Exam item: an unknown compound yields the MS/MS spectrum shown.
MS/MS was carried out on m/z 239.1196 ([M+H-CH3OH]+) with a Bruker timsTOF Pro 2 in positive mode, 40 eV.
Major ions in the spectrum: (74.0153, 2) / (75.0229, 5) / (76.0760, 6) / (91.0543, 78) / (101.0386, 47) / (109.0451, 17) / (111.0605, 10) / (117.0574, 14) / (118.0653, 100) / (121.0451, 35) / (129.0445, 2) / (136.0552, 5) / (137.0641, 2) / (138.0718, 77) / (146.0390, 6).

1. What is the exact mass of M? 270.1380
2. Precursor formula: C12H16FN2O2+
3. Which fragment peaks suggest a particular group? 109.0451 = fluorobenzyl, 91.0543 = benzyl/tropylium
4. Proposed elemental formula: C13H19FN2O3
5. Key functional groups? alcohol; methoxy; urea; benzene ring; aryl fluoride
6. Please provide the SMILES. c1cc(C(CNC(=O)NC(C)CO)OC)ccc1F
